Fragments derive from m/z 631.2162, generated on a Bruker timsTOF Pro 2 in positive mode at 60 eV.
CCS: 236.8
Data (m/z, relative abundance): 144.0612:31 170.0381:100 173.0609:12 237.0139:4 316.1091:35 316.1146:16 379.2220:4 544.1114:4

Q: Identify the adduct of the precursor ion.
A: [2M+H]+
Q: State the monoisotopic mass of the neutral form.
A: 315.1041
Q: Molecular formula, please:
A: C16H17N3O2S
Q: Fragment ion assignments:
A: 170.0381 C6H8N3OS+
Q: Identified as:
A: 2-(5-methyl-1-benzofuran-3-yl)-N-[5-(propan-2-yl)-1,3,4-thiadiazol-2-yl]acetamide
Q: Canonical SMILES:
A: Cc1ccc2occ(CC(=O)Nc3nnc(C(C)C)s3)c2c1
